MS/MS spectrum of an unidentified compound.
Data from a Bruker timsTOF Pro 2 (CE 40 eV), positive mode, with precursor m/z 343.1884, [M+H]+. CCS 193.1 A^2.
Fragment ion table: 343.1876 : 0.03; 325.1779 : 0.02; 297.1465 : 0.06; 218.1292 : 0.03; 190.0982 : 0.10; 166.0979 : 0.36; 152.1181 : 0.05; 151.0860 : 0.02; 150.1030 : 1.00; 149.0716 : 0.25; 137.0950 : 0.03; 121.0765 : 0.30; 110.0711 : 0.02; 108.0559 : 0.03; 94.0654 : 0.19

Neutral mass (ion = [M+H]+): 343.1884 - 1.0073 = 342.1811 Da.
Formula: C17H22N6O2, +2.0 ppm, RDBE 10 (one of 47 candidates at 10 ppm).
How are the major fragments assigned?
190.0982 C10H12N3O+, loss of C7H11N3O
166.0979 C8H12N3O+, loss of C9H11N3O
150.1030 C8H12N3+, loss of C9H11N3O2
149.0716 C8H9N2O+, loss of C9H14N4O
121.0765 C7H9N2+, loss of C10H14N4O2
ID: CN(C)c1cc(C(=O)NC2CCCN(c3ccnn3C)C2=O)ccn1  FORMULA: C17H22N6O2
